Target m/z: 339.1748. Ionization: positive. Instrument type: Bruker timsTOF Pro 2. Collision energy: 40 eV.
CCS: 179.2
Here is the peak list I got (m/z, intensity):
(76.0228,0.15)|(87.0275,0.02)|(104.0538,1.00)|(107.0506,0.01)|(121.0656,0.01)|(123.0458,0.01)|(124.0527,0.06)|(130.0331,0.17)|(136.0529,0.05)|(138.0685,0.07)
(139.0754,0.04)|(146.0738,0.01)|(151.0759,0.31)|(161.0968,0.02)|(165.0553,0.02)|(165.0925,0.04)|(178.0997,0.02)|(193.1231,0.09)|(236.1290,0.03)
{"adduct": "[M+H]+", "formula": "C17H26N2O3S", "smiles": "COc1ccc(C(C)(C)CNC(=O)N2CCSCC2)cc1OC"}
